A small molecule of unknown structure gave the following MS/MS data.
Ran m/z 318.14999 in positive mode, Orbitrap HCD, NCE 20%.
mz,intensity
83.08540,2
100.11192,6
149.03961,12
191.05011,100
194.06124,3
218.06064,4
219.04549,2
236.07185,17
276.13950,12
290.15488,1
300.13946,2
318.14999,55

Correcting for [M+H]+, the parent compound comes out at 318.14999 - 1.0073 = 317.1427 Da.
Accurate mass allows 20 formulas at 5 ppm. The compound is C18H20FNO3 (0.0 ppm, 9 rings plus double bonds).
Breaking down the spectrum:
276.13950 C16H19FNO2+, loss of C2H2O
236.07185 C12H11FNO3+, loss of C6H10
218.06064 C12H9FNO2+, loss of C6H12O
194.06124 C10H9FNO2+, loss of C8H12O
191.05011 C11H8FO2+, loss of C7H13NO
149.03961 C9H6FO+, loss of C9H15NO2
100.11192 C6H14N+, loss of C12H7FO3
Substructure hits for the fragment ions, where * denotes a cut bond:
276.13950 *C1=C(O)C(=O)N(C2CCCCC2)C1c1ccc(F)cc1
236.07185 *N1C(=O)C(O)=C(C(C)=O)C1c1ccc(F)cc1
218.06064 *C1=C(C(C)=O)C(c2ccc(F)cc2)N(*)C1=O
194.06124 *C1=C(O)C(=O)N(*)C1c1ccc(F)cc1
Top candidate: 4-acetyl-1-cyclohexyl-5-(4-fluorophenyl)-3-hydroxy-1,5-dihydro-2H-pyrrol-2-one, C18H20FNO3, SMILES CC(=O)C1=C(O)C(=O)N(C2CCCCC2)C1c1ccc(F)cc1
